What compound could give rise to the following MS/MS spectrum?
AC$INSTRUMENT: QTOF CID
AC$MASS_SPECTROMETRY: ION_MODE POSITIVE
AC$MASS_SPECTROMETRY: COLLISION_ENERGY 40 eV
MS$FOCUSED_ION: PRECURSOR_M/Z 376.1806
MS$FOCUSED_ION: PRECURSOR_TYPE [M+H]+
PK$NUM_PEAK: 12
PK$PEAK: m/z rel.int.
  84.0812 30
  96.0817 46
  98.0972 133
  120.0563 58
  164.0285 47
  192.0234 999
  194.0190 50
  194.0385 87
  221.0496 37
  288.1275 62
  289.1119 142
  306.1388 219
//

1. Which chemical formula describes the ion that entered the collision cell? C18H26N5O2S+
2. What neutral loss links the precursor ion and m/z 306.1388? C4H6O
3. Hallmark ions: 84.0812 = tetrahydropyridinium (piperidine type)
4. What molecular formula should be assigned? C18H25N5O2S
5. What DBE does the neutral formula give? 9
6. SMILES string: CC(C)C(=O)NCC1CCCN(C(=O)c2csc(-c3cnn(C)c3)n2)C1
